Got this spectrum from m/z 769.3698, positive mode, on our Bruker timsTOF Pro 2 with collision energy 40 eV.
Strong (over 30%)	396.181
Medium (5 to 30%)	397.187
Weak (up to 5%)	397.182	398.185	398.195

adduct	[2M+Na]+
formula	C19H24FN5O2
